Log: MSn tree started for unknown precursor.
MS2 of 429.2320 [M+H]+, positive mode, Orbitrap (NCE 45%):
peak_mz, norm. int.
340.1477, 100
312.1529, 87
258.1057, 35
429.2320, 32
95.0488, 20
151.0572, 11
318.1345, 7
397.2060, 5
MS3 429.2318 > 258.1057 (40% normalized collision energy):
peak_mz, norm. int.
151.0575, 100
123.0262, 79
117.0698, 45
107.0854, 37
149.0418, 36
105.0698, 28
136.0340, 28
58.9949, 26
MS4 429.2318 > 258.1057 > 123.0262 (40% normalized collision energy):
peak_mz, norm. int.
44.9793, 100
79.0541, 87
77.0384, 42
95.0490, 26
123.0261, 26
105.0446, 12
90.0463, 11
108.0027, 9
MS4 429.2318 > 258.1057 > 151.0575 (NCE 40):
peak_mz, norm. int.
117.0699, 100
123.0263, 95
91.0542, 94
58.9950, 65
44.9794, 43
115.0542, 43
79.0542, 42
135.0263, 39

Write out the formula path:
C23H33N4O2S+ -(C9H17NO2)-> C14H16N3S+ -(C5H5N3)-> C9H11S+
FORMULA: C23H32N4O2S
NAME: N-(3-METHOXYPROPYL)-1-(6-{[4-(PROPAN-2-YL)PHENYL]SULFANYL}PYRIDAZIN-3-YL)PIPERIDINE-4-CARBOXAMIDE
SMILES: COCCCNC(=O)C1CCN(c2ccc(Sc3ccc(C(C)C)cc3)nn2)CC1
